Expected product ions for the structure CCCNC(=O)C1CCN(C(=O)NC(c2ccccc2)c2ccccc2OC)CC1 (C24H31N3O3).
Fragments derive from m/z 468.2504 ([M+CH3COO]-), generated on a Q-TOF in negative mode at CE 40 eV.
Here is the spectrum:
#mz | intensity | assignment
468.250 | 34 | 
342.182 | 84 | 
324.171 | 31 | C19H22N3O2-
250.144 | 31 | 
217.098 | 100 | C12H13N2O2-
142.087 | 9 | C7H12NO2-
125.062 | 3 | C7H9O2-
124.077 | 5 | C7H10NO-
112.077 | 22 | C6H10NO-
94.067 | 5 | C6H8N-
Collision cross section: 221.6
